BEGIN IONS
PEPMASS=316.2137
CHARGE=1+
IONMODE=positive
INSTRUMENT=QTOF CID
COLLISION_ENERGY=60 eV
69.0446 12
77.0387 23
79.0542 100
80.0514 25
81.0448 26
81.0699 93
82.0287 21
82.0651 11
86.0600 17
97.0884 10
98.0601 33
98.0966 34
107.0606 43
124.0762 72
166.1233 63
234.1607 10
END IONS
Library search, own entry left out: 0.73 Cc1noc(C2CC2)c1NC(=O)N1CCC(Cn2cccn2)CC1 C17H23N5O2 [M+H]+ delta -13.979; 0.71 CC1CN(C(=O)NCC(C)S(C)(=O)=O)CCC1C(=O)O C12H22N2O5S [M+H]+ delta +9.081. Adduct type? [M+H]+. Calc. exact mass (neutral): 315.2059. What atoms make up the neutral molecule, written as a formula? C17H25N5O. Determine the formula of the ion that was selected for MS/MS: C17H26N5O+. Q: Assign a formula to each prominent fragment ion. 124.0762 C7H10NO+; 81.0699 C6H9+; 79.0542 C6H7+. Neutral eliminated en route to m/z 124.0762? C10H16N4. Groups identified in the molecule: amide, piperidine, imidazole, pyrazole. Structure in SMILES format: O=C(CCCn1ccnc1C)N1CCCCC1Cn1cccn1. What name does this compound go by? 4-(2-methyl-1H-imidazol-1-yl)-1-{2-[(1H-pyrazol-1-yl)methyl]piperidin-1-yl}butan-1-one.
